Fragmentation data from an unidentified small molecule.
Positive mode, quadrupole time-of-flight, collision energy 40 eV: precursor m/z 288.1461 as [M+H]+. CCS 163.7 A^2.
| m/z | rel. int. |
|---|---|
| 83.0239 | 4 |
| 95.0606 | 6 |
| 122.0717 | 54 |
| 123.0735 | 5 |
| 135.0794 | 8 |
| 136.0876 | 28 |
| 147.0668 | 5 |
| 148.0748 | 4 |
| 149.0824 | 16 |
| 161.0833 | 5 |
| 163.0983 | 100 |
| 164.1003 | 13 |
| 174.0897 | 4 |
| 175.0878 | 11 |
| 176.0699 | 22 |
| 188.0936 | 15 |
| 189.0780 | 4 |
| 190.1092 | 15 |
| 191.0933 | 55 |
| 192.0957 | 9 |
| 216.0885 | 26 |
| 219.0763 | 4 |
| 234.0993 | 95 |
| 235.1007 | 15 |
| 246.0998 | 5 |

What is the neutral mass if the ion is [M+H]+? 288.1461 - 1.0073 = 287.1388 Da.
Even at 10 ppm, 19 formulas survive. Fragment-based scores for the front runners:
C14H17N5O2 +2.1 ppm, 93%
C12H22N3O3P -3.7 ppm, 87%
C13H22ClN3O2 -4.3 ppm, 83%
C9H18ClN9 +5.1 ppm, 84%
C13H21NO6 +6.7 ppm, 82%
Going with C14H17N5O2 here - most fragments fit it, +2.1 ppm off, RDBE 9.
Key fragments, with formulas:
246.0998 C11H12N5O2+, loss of C3H6
234.0993 C10H12N5O2+, loss of C4H6
219.0763 C9H9N5O2+, loss of C5H9
216.0885 C10H10N5O+, loss of C4H8O
190.1092 C9H12N5+, loss of C5H6O2
188.0936 C9H10N5+, loss of C5H8O2
The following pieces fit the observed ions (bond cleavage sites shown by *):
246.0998 *Cn1c(=O)c2c(nc3n(C)c(C)cn23)n(C)c1=O
234.0993 *n1c(=O)c2c(nc3n(C)c(C)cn23)n(C)c1=O
Which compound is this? 3-(but-2-en-1-yl)-1,7,8-trimethyl-1H,2H,3H,4H,8H-imidazo[1,2-g]purine-2,4-dione, C14H17N5O2, SMILES CC=CCn1c(=O)c2c(nc3n(C)c(C)cn23)n(C)c1=O.
